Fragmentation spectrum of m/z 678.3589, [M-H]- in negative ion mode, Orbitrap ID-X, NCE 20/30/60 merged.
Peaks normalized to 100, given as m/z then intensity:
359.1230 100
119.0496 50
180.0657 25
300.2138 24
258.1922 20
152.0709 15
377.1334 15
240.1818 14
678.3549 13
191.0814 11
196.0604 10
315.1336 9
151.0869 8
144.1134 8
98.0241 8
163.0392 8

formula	C30H49N9O9
smiles	CC(C)C(NC(=O)C(CC(=O)O)NC(=O)C(CCCCN)NC(=O)C(N)CCCN=C(N)N)C(=O)NC(Cc1ccc(O)cc1)C(=O)O
name	Thymopentin
